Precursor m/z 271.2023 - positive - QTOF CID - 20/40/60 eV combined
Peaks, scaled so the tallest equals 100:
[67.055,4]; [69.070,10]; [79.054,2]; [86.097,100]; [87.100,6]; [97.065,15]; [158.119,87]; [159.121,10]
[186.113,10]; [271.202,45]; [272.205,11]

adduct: [M+H]+
formula: C14H26N2O3
groups: amide; primary amine; morpholine
smiles: CCC(C)C(N)C(=O)N1CCOC2(CCOCC2)C1
